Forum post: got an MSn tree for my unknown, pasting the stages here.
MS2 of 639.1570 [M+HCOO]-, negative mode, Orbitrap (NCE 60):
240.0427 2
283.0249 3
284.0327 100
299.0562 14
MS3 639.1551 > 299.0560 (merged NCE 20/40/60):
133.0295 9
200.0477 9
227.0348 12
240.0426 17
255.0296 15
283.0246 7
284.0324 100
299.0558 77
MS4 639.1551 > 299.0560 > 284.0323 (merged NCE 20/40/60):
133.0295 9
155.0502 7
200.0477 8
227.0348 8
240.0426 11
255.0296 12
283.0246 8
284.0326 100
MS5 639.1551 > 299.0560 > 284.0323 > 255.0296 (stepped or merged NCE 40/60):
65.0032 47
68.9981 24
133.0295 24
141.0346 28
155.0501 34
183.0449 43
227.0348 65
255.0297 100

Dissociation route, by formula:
C28H31O17- -(C12H20O11)-> C16H11O6- -(CH3)-> C15H8O6- -(CHO)-> C14H7O5-
1. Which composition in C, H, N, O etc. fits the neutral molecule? C27H30O15
2. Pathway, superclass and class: Shikimates and Phenylpropanoids / Isoflavonoids
3. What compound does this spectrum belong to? Tectorigenin 7-O-xylosylglucoside
4. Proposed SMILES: OC1C(OCC2OC(Oc3cc4occ(-c5ccc(O)cc5)c(=O)c4c(O)c3OC)C(O)C(O)C2O)OCC(O)C1O
5. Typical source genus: Pueraria
